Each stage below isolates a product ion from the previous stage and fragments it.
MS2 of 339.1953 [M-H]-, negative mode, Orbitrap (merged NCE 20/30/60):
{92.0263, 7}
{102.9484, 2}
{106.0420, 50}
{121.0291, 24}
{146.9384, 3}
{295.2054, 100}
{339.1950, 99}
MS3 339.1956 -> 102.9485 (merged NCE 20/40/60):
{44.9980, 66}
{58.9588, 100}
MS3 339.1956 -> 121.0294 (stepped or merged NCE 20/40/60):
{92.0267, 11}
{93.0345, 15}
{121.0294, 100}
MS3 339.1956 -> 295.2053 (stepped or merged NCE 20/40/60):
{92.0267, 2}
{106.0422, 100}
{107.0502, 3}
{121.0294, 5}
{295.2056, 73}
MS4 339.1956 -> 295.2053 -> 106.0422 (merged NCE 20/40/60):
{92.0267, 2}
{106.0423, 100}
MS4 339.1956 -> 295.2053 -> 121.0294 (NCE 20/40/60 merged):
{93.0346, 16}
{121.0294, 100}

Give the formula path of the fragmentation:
C22H27O3- -(C15H22O)-> C7H5O2-
C22H27O3- -(CO2)-> C21H27O- -(C14H21)-> C7H6O-
- Suggest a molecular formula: C22H28O3
- Any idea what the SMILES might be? CCCCCCCc1ccc(CCc2cccc(O)c2C(=O)O)cc1
